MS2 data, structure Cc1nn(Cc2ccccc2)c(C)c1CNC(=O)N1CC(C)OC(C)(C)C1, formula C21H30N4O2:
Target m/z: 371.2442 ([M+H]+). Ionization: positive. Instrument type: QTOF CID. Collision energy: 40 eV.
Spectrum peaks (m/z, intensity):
# s, >30%
91.055
# m, 5-30%
109.076, 187.124, 199.124, 242.129
# w, <5%
156.103
